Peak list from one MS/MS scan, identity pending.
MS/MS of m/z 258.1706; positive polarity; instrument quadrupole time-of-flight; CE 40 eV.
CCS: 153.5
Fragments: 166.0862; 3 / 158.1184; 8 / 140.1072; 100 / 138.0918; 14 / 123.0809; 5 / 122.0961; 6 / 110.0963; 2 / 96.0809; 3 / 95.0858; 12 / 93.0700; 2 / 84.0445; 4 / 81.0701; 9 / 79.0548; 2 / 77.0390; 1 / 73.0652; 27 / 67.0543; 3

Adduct [M+H]+ -> M = 258.1706 - 1.0073 = 257.1633 Da
How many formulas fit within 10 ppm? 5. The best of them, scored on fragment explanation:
C13H23NO4 +2.4 ppm, 98%
C14H19N5 -2.8 ppm, 20%
C11H20FN5O -7.3 ppm, 96%
C13H24ClN3 -9.9 ppm, 20%
Result: C13H23NO4 (+2.4 ppm, RDBE 3). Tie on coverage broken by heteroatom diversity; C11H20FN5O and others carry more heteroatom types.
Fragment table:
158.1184 C8H16NO2+, loss of C5H8O2
140.1072 C8H14NO+, loss of C5H10O3
138.0918 C8H12NO+, loss of C5H12O3
123.0809 C8H11O+, loss of C5H13NO3
122.0961 C8H12N+, loss of C5H12O4
95.0858 C7H11+, loss of C6H13NO4
84.0445 C4H6NO+, loss of C9H18O3
81.0701 C6H9+, loss of C7H15NO4
73.0652 C4H9O+, loss of C9H15NO3
Output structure CCC(OC)C(=O)N1CCCCC1CCC(=O)O, formula C13H23NO4.
